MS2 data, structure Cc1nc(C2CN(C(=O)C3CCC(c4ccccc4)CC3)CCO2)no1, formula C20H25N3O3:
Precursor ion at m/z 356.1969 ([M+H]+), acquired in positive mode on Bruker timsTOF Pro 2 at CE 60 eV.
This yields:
Mass	norm. int.
91.0546	100
86.0606	9
117.0707	8
81.0705	4
115.0543	3
